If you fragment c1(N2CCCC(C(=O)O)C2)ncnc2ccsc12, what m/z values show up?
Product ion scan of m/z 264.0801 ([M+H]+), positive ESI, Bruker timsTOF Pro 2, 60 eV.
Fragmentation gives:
m/z (Th)	Rel. Int.
176.0272	0.09
164.0284	1.00
163.0324	0.10
152.0280	0.09
151.0270	0.15
137.0169	0.61
136.0094	0.68
135.0017	0.43
124.0100	0.16
110.0057	0.35
108.9982	0.11
Ion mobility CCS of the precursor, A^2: 152.3
